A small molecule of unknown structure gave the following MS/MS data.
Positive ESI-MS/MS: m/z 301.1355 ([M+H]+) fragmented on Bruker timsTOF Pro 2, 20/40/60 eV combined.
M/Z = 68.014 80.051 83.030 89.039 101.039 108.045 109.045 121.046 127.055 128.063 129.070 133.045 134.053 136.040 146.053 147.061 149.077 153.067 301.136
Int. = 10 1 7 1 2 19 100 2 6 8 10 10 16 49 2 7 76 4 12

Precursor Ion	C17H18FN2O2+
Fragments	149.077 C10H10F+, 136.040 C7H6NO2+, 109.045 C7H6F+
Diagnostic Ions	109.045 = fluorobenzyl
Formula	C17H17FN2O2
Rdbe	10
Smiles	O=C(NC1CC(c2ccccc2F)C1)c1conc1C1CC1
